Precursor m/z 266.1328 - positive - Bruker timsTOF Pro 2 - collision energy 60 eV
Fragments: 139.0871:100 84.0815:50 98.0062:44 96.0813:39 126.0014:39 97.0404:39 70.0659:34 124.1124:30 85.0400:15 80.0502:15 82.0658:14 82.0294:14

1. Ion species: [M+H]+
2. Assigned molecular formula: C13H19N3OS
3. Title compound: N-(thiophen-3-yl)-[1,3'-bipyrrolidine]-1'-carboxamide
4. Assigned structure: O=C(Nc1ccsc1)N1CCC(N2CCCC2)C1
